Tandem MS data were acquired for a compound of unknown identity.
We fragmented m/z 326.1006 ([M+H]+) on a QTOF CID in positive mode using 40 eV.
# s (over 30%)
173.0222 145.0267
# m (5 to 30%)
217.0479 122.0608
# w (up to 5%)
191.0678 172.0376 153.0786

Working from [M+H]+: M = 326.1006 - 1.0073 = 325.0933 Da.
Elemental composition C16H14F3NO3 (+2.3 ppm, RDBE 9), picked from 64 formulas within 10 ppm.
Formulas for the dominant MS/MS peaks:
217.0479 C10H8F3O2+, loss of C6H7NO
145.0267 C7H4F3+, loss of C9H11NO3
For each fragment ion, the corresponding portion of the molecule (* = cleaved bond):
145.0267 *c1cccc(C(F)(F)F)c1
What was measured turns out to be O=C(c1cccc(C(F)(F)F)c1)N1CCOC(c2ccco2)C1, i.e. C16H14F3NO3.
